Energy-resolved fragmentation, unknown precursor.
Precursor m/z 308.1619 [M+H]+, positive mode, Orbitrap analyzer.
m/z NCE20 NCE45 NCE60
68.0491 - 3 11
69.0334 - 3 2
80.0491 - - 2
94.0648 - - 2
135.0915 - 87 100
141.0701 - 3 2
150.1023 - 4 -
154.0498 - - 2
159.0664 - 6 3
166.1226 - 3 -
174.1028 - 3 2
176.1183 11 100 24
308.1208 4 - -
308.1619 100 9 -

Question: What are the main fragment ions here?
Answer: 176.1183 C10H14N3+; 68.0491 C4H6N+
Question: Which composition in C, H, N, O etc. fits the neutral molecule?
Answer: C16H17N7
Question: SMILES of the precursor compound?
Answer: CN(c1ccnc(C2CC2)n1)C1CN(c2nccnc2C#N)C1
